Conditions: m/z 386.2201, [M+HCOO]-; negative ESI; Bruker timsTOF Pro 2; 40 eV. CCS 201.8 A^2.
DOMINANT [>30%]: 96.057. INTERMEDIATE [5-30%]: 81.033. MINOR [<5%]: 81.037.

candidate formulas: C19H27N5O (+1.0 ppm), C15H32FNO6 (+1.6 ppm), C16H33F2NO2S (+5.5 ppm), C13H29F2N5O3 (-5.7 ppm); 19 CHNOPSFCl formulas within 10 ppm
formula: C19H27N5O
fragments: 96.057 C4H6N3-
groups: urea; benzene ring
smiles: CCc1nncn1CCNC(=O)NC(C)c1ccc2c(c1)CCCC2
